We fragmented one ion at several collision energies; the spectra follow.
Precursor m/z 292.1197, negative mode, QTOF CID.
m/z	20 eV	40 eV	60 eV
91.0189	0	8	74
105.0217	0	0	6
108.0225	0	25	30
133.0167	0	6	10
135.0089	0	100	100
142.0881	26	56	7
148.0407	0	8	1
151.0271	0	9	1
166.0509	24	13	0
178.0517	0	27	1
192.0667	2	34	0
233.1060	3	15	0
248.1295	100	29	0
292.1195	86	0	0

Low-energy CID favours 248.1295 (C14H18NO3-), whereas high-energy CID favours 135.0089 (C7H3O3-).
{"adduct": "[M-H]-", "fragments": "248.1295 C14H18NO3-; 233.1060 C13H15NO3-; 192.0667 C10H10NO3-; 178.0517 C9H8NO3-; 166.0509 C8H8NO3-; 142.0881 C7H12NO2-; 135.0089 C7H3O3-; 108.0225 C6H4O2-", "formula": "C15H19NO5", "smiles": "COc1ccc(C(=O)N2CC(C(=O)O)CCC2C)c(O)c1"}
